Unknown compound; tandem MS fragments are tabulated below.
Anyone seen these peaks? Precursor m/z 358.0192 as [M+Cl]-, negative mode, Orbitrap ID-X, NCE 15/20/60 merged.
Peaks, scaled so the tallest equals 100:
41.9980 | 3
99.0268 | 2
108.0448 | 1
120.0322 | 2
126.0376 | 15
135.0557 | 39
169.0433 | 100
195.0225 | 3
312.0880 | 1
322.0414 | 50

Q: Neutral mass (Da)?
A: 323.0495
Q: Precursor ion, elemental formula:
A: C14H14Cl2N3O2S-
Q: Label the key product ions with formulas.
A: 322.0414 C14H13ClN3O2S-, 135.0557 C7H7N2O-, 41.9980 CNO-
Q: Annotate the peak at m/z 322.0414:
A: C14H13ClN3O2S-
Q: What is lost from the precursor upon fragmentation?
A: ClH (hydrogen chloride) to 322.0414
Q: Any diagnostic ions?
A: 41.9980 = cyanate
Q: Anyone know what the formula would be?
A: C14H14ClN3O2S
Q: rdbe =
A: 9
Q: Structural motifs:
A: amide, urea, benzene ring, thiophene, aryl chloride
Q: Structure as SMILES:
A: Cc1sc(NC(=O)Nc2ccc(Cl)cc2)c(C(N)=O)c1C
